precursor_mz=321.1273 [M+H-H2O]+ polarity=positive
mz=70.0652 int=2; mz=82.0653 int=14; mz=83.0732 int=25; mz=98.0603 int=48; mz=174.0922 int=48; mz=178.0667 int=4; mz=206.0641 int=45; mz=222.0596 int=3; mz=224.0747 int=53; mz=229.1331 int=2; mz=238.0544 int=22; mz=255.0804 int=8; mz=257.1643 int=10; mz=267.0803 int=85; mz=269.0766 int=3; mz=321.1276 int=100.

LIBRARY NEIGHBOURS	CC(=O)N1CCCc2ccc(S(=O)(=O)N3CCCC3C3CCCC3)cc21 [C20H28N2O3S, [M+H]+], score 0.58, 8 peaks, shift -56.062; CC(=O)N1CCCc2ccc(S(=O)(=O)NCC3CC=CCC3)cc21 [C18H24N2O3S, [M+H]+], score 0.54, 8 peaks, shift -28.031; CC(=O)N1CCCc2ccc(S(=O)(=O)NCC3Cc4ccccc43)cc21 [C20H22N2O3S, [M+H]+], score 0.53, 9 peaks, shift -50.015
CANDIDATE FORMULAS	C16H22N2O4S (+1.7 ppm), C15H24ClFO5 (+2.8 ppm), C11H23ClN6O2S (+4.2 ppm), C8H21ClF2N6O4 (+7.4 ppm), C13H18N6O5 (-9.7 ppm); 66 CHNOPSFCl formulas within 10 ppm
FORMULA	C16H22N2O4S
SMILES	O=C(Nc1cccc(S(=O)(=O)N2CCCC(O)C2)c1)C1CCC1
NAME	N-{3-[(3-hydroxypiperidin-1-yl)sulfonyl]phenyl}cyclobutanecarboxamide
INSTRUMENT	Bruker timsTOF Pro 2
COLLISION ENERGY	20 eV
CCS	173.4
